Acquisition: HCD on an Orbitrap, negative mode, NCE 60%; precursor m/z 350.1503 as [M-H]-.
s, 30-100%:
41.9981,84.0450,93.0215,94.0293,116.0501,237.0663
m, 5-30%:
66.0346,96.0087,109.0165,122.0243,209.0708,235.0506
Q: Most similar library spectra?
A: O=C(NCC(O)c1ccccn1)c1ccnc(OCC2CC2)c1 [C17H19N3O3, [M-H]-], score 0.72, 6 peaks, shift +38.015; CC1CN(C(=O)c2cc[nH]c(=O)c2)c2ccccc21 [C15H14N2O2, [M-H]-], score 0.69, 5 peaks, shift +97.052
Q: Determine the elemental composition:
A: C20H21N3O3
Q: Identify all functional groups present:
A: amide, lactam, benzene ring, pyridine
Q: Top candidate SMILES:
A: O=C1CCCN1CCC1CN(C(=O)c2cc[nH]c(=O)c2)c2ccccc21
